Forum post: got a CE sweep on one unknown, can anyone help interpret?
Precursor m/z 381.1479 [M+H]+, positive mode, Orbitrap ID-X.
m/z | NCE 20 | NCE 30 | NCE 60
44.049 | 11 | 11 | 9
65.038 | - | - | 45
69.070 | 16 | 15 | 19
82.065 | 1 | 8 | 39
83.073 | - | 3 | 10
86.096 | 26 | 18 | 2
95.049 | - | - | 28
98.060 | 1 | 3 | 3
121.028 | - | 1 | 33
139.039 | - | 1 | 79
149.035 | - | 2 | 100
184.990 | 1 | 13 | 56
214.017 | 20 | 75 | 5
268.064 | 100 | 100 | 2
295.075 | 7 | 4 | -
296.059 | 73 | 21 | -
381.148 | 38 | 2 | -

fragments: 296.059 C13H14NO5S+, 268.064 C12H14NO4S+, 214.017 C8H8NO4S+, 184.990 C7H5O4S+, 121.028 C7H5O2+, 95.049 C6H7O+, 86.096 C5H12N+, 83.073 C5H9N+
formula: C18H24N2O5S
smiles: C=CCC(C)NC(=O)C1CCN(S(=O)(=O)c2ccc(C(=O)O)cc2)CC1
